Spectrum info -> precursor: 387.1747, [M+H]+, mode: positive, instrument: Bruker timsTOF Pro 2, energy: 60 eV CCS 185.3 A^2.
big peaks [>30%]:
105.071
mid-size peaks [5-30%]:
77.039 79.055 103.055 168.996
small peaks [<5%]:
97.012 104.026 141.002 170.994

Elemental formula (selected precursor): C21H27N2O3S+
Interpreted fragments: 168.996 C7H5O3S+, 105.071 C8H9+, 77.039 C6H5+
From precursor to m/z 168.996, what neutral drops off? C14H22N2
Formula: C21H26N2O3S
Translate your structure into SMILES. CCS(=O)(=O)c1ccccc1C(=O)N1CCN(Cc2ccccc2C)CC1
